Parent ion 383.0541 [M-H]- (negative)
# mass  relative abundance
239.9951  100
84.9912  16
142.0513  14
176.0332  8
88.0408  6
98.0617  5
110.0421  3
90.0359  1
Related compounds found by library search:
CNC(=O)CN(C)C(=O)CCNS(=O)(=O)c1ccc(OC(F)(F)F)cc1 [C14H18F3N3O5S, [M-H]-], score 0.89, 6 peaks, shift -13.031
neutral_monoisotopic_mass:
384.0603
Formula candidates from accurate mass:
C16H15ClF2N4OS (-2.4 ppm), C13H15F3N2O6S (+2.8 ppm), C12H23ClF2O5S2 (-7.7 ppm); 204 CHNOPSFCl formulas within 10 ppm
So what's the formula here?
C13H15F3N2O6S
Formula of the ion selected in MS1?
C13H14F3N2O6S-
Fragment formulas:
142.0513 C6H8NO3-; 88.0408 C3H6NO2-; 84.9912 CF3O-
Elucidated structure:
CC(NC(=O)CCNS(=O)(=O)c1ccc(OC(F)(F)F)cc1)C(=O)O
Structure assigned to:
(2S)-2-{3-[4-(trifluoromethoxy)benzenesulfonamido]propanamido}propanoic acid
Instrument:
Bruker timsTOF Pro 2
Which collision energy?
40 eV
CCS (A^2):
178.7
